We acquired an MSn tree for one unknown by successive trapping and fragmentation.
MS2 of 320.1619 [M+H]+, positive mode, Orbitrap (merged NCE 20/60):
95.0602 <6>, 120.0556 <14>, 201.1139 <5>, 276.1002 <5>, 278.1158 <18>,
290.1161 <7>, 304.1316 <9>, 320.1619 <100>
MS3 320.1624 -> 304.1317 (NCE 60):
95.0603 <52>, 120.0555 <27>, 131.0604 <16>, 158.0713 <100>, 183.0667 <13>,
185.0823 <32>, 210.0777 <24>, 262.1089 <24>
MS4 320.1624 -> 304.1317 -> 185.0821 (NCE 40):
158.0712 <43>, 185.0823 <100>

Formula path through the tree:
C17H18N7+ -(CH4)-> C16H14N7+
formula	C17H17N7
name	Pik-iii
smiles	Nc1ncc(-c2ccnc(Nc3ccncc3)n2)c(CC2CC2)n1
